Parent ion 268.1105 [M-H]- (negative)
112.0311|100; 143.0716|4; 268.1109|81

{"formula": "C12H16FN3O3", "fragments": "143.0716 C7H11O3-; 112.0311 C4H3FN3-", "smiles": "O=C(O)C(CNc1ncc(F)cn1)C1CCOCC1", "instrument": "Bruker timsTOF Pro 2", "collision_energy": "20 eV", "ccs": "163.5"}
